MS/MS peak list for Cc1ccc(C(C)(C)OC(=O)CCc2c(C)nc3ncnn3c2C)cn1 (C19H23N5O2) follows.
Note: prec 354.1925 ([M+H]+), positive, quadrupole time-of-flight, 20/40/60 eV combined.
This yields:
94.066, 44 C6H8N+; 134.096, 99 C9H12N+; 148.075, 25 C9H10NO+; 161.083, 52 C8H9N4+; 162.091, 256 C10H12NO+; 203.093, 21 C10H11N4O+; 221.105, 1000 C10H13N4O2+; 354.194, 120 C19H24N5O2+
